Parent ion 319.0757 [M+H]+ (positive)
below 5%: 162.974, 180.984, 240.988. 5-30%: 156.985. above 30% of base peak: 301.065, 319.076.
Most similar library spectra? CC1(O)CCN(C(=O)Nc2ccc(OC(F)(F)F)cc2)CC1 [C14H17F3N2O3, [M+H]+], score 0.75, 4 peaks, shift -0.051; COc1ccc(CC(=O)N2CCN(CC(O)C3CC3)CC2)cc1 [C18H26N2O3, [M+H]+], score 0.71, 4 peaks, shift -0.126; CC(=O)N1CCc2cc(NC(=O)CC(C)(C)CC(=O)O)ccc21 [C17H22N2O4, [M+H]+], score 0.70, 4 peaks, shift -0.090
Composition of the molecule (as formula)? C15H12ClFN4O
Looking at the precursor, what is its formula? C15H13ClFN4O+
Structure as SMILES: CCc1nc2c(NC(=O)c3ccc(F)c(Cl)c3)cccn2n1
Give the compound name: 3-CHLORO-N-{2-ETHYL-[1,2,4]TRIAZOLO[1,5-A]PYRIDIN-8-YL}-4-FLUOROBENZAMIDE
Which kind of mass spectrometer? Orbitrap ID-X
Energy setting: 20% (normalized)
